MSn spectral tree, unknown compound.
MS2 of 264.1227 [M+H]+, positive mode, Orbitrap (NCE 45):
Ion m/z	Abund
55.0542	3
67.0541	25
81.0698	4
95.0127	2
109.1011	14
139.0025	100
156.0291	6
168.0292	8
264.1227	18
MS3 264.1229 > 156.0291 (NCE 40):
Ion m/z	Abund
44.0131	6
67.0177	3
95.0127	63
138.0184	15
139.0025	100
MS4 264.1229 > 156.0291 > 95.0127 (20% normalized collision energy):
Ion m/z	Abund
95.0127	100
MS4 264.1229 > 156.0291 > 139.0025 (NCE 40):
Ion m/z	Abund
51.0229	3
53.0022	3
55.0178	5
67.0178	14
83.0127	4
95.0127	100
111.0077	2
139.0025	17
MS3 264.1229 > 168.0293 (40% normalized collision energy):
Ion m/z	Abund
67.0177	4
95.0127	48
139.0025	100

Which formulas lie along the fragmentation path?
C14H18NO4+ -(C8H12)-> C6H6NO4+ -(CH3NO2)-> C5H3O2+
C14H18NO4+ -(C8H12)-> C6H6NO4+ -(H3N)-> C6H3O4+
C14H18NO4+ -(C7H12)-> C7H6NO4+
{"formula": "C14H17NO4", "smiles": "O=C(O)c1ccc(C(=O)N2CC3CCCCC3C2)o1"}
